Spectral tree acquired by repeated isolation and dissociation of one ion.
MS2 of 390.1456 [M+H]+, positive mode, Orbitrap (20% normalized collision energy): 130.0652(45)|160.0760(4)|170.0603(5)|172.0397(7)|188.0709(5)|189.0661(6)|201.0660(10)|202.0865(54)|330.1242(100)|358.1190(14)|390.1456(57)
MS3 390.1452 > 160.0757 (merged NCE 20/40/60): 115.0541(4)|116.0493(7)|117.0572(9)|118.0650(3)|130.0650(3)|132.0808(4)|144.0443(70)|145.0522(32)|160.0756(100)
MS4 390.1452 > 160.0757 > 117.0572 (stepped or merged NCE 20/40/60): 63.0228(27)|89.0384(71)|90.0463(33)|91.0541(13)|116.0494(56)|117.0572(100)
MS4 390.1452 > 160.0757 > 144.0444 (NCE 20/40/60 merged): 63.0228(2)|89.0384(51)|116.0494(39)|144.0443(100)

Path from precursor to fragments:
C22H20N3O4+ -(C12H10N2O3)-> C10H10NO+ -(C2H3O)-> C8H7N+
C22H20N3O4+ -(C12H10N2O3)-> C10H10NO+ -(CH4)-> C9H6NO+
Question: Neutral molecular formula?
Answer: C22H19N3O4
Question: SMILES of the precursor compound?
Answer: COC(=O)C(Cc1c[nH]c2ccccc12)NC(=O)c1cc(=O)[nH]c2ccccc12
